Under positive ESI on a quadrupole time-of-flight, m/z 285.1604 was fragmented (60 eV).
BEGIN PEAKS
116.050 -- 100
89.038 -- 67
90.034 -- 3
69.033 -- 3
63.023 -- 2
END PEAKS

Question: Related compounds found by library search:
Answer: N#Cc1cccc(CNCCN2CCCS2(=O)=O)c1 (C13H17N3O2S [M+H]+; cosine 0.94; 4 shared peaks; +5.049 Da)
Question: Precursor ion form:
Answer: [M+H]+
Question: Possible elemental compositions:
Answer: C14H21FN2O3 (-1.7 ppm), C17H20N2O2 (+2.3 ppm), C11H25ClN2O4 (+10.0 ppm); 23 CHNOPSFCl formulas within 10 ppm
Question: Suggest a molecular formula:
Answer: C17H20N2O2
Question: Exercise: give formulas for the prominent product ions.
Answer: 116.050 C8H6N+; 90.034 C6H4N+; 89.038 C7H5+; 69.033 C4H5O+
Question: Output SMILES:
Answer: CC1OCCC1C(=O)N(Cc1ccc(C#N)cc1)C1CC1
